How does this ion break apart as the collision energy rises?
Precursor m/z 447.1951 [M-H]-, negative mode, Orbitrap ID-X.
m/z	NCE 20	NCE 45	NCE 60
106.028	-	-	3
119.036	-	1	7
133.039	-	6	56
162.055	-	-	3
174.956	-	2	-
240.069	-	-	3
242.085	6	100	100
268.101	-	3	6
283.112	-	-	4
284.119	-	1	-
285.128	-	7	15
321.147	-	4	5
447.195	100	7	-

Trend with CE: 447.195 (C24H24FN6O2-) dominant early, 242.085 (C12H9FN5-) dominant late.
Question: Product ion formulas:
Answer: 285.128 C14H14FN6-; 242.085 C12H9FN5-; 133.039 C5H3N5-
Question: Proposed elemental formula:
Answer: C24H25FN6O2
Question: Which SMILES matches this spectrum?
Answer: CC(C)Oc1ccc(C(=O)NCCn2ncc3c(NCc4ccc(F)cc4)ncnc32)cc1
